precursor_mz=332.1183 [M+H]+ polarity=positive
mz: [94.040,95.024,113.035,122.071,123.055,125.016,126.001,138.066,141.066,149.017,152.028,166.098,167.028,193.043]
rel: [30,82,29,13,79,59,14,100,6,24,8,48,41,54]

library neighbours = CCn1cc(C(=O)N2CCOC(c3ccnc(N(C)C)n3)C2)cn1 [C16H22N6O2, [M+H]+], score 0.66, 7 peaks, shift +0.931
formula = C15H17N5O2S
fragments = 193.043 C9H9N2OS+, 166.098 C8H12N3O+, 138.066 C6H8N3O+, 123.055 C6H7N2O+, 95.024 C4H3N2O+
groups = amide, thiophene, pyrazole, pyrimidine
smiles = c1cc2c(=O)n(CCNC(=O)c3ccnn3CC)c(C)nc2s1
instrument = Orbitrap ID-X
collision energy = NCE 60%
